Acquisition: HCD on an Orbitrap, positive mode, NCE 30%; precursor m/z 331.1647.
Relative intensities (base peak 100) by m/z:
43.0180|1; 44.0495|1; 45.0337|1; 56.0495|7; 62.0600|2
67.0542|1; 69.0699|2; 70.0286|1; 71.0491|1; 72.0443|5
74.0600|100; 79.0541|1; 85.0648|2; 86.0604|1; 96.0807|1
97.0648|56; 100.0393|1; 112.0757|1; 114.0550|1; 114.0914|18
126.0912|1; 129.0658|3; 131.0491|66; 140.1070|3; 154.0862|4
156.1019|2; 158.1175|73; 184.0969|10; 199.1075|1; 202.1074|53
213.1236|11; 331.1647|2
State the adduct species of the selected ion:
[M+H]+
Which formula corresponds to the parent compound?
C18H22N2O4
Give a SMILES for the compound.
O1CCCC2(C1)CN(C(=O)NCc1coc3ccccc13)CCO2
